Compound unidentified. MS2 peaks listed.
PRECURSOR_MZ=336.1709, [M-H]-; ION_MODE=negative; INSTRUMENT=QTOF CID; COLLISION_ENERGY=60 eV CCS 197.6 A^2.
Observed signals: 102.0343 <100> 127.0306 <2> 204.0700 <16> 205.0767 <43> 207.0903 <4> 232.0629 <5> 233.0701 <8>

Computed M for [M-H]-: 336.1709 + 1.0073 = 337.1782
Formula: C20H23N3O2, -2.5 ppm, RDBE 11 (one of 28 candidates at 10 ppm).
Reading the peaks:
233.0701 C15H9N2O-, loss of C5H13NO
232.0629 C15H8N2O-, loss of C5H14NO
207.0903 C14H11N2-, loss of C6H11NO2
205.0767 C14H9N2-, loss of C6H13NO2
Which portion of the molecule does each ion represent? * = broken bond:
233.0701 *C(=O)Nc1c(-c2ccccc2)[nH]c2ccccc12
207.0903 *Nc1c(-c2ccccc2)[nH]c2ccccc12
205.0767 *Nc1c(-c2ccccc2)[nH]c2ccccc12
Record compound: 3-ethyl-3-[(2R)-1-hydroxypropan-2-yl]-1-(2-phenyl-1H-indol-3-yl)urea [C20H23N3O2] CCN(C(=O)Nc1c(-c2ccccc2)[nH]c2ccccc12)C(C)CO
